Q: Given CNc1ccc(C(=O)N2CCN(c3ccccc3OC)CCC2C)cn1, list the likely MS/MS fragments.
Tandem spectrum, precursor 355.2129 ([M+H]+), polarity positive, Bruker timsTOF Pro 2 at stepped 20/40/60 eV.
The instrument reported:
peaks = {135.056: (100.0, "C7H7N2O+"), 355.213: (17.7, "C20H27N4O2+"), 80.050: (13.4, "C5H6N+"), 107.061: (6.7, "C6H7N2+"), 221.165: (3.1, "C13H21N2O+")}
Ion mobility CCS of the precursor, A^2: 185.4
